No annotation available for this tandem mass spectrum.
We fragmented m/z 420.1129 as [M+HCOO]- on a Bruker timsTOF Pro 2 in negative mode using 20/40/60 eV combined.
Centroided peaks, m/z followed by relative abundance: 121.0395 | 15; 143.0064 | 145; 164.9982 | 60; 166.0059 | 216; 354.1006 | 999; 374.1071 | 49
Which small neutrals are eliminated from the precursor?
CH2O2 (formic acid from the adduct) to 374.1071
Determine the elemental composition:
C19H19ClFN3O2
SMILES:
N1(C(=O)c2ccncc2)CCC(NC(=O)Cc2c(F)cccc2Cl)CC1
